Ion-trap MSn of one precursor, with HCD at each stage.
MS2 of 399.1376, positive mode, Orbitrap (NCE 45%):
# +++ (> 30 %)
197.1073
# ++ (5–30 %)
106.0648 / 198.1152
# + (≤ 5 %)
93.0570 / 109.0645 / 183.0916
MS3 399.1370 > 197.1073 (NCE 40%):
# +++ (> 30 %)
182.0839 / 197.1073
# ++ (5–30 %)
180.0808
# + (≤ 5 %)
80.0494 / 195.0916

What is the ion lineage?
C21H23N2O4S+ -(C8H10O4S)-> C13H13N2+
adduct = [M+H]+
formula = C21H22N2O4S
smiles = COc1ccc(OC)c(S(=O)(=O)Nc2cccc(CCc3ccccn3)c2)c1
